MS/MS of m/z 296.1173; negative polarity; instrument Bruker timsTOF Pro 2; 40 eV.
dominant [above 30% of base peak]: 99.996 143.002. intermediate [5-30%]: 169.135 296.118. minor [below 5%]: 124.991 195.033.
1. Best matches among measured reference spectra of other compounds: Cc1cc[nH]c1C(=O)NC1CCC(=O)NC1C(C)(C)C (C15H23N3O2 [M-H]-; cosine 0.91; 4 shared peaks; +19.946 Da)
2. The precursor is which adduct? [M-H]-
3. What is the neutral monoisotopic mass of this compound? 297.1244
4. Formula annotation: C14H20ClN3O2
5. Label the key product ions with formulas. 169.135 C9H17N2O-, 143.002 C5H4ClN2O-, 99.996 C4H3ClN-
6. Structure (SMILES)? CC(C)(C)C1NC(=O)CCC1NC(=O)c1cc(Cl)c[nH]1
7. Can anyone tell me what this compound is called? N-[(2S,3R)-2-tert-butyl-6-oxopiperidin-3-yl]-4-chloro-1H-pyrrole-2-carboxamide
